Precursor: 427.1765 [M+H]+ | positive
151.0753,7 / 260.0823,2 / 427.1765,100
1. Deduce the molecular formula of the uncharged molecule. C25H22N4O3
2. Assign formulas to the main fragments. 151.0753 C9H11O2+
3. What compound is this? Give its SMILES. COc1cc(CNC(=O)c2cnc(-c3ccccc3)nc2-c2ccncc2)cc(OC)c1
4. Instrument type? Orbitrap ID-X
5. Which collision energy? NCE 20%
